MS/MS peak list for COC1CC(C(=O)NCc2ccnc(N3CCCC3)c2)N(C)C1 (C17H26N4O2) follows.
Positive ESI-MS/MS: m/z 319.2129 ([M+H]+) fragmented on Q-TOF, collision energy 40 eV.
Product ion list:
Major (30-100%): 82.0656	114.0920	176.1191
Moderate (5-30%): 84.0815	112.0765	149.1092	162.1167	174.1036	178.1342	204.1140	206.1297
